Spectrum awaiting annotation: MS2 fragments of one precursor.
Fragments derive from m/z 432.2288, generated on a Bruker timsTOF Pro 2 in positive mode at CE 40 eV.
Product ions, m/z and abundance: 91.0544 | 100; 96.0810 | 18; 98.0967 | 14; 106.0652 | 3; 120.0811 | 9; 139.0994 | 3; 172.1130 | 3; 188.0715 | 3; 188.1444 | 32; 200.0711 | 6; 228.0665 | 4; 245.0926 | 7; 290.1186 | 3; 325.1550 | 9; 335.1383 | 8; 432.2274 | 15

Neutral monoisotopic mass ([M+H]+): 432.2288 - 1.0073 = 431.2215 Da
102 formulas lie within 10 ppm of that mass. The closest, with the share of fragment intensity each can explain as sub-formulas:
C19H29N9OS -0.1 ppm, 96%
C26H29N3O3 +1.5 ppm, 100%
C21H30ClN7O +3.4 ppm, 100%
C20H30N7O2P +3.9 ppm, 99%
Candidate C26H29N3O3 preferred (+1.5 ppm, RDBE 14); candidates such as C21H30ClN7O achieve the same coverage only with more heteroatom kinds.
Assign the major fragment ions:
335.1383 C20H19N2O3+, loss of C6H11N
325.1550 C19H21N2O3+, loss of C7H9N
245.0926 C13H13N2O3+, loss of C13H17N
200.0711 C12H10NO2+, loss of C14H20N2O
188.1444 C13H18N+, loss of C13H12N2O3
120.0811 C8H10N+, loss of C18H20N2O3
98.0967 C6H12N+, loss of C20H18N2O3
96.0810 C6H10N+, loss of C20H20N2O3
91.0544 C7H7+, loss of C19H23N3O3; benzyl/tropylium
Our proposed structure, CC1CC(NC(=O)COc2ccc(Oc3ccccn3)cc2)CCN1Cc1ccccc1, matches the formula C26H29N3O3.
